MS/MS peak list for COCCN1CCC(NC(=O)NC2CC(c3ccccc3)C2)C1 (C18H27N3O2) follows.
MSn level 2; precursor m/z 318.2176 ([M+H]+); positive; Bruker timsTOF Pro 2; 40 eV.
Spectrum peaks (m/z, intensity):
70.065	12	C4H8N+
88.076	4	C4H10NO+
91.054	10	C7H7+
96.081	25	C6H10N+
111.056	4	C5H7N2O+
113.108	6	C6H13N2+
128.108	100	C7H14NO+
129.070	3	C10H9+
131.086	17	C10H11+
139.087	36	C7H11N2O+
145.134	48	C7H17N2O+
171.113	17	C8H15N2O2+
CCS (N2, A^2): 185.5
